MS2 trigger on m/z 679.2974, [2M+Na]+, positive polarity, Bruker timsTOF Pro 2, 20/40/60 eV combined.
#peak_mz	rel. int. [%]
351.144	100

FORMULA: C17H20N4O3
RDBE: 10
